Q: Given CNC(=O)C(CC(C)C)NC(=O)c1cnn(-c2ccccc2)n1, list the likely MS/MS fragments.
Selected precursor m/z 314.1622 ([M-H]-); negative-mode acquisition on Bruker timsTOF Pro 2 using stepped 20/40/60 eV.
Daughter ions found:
s (30-100%) | 92.051, 112.028, 117.046, 144.057, 169.098, 314.163
